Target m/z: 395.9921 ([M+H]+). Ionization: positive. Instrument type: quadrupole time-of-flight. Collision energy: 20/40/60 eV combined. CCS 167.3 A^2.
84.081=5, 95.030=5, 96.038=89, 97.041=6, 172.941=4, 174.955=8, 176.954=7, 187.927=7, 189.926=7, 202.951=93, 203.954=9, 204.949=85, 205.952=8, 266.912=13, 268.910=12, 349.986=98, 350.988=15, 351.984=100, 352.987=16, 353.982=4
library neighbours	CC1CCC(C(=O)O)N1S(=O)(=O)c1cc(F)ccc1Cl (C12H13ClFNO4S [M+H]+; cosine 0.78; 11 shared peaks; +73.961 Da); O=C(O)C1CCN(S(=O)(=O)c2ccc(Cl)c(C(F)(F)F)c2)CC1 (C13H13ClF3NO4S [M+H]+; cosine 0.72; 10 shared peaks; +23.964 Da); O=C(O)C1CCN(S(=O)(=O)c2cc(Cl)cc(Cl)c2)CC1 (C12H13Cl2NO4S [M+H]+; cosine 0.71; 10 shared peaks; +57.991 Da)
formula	C13H15BrFNO5S
fragments	349.986 C12H14BrFNO3S+, 266.912 C7H5BrFO3S+, 202.951 C7H5BrFO+, 187.927 C6H2BrFO+, 174.955 C6H5BrF+, 96.038 C6H5F+, 95.030 C6H4F+, 84.081 C5H10N+
rdbe	6
name	(2S,5S)-1-(6-bromo-2-fluoro-3-methoxybenzenesulfonyl)-5-methylpyrrolidine-2-carboxylic acid
smiles	C1CC(C)N(S(=O)(=O)c2c(Br)ccc(OC)c2F)C1C(=O)O
